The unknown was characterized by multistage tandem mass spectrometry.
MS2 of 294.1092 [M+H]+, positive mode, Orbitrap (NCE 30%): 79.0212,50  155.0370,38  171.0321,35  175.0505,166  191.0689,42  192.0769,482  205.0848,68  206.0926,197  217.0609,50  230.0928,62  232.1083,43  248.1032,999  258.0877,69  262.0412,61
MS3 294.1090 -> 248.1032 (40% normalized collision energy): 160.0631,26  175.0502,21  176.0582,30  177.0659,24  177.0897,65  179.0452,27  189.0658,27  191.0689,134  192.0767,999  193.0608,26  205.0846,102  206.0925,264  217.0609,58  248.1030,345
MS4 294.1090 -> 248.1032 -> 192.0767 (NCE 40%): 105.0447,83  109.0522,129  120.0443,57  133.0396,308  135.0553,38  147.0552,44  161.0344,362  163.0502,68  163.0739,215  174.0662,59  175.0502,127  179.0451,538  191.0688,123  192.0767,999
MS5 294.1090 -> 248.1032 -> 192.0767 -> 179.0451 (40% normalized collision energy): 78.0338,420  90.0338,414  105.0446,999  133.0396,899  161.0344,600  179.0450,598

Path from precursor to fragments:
C13H16N3O5+ -(CH2O2)-> C12H14N3O3+ -(C3H4O)-> C9H10N3O2+
Question: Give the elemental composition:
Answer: C13H15N3O5
Question: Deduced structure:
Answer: Cc1cc(C(=O)NCC(C)(O)C(=O)O)c2c(C)noc2n1
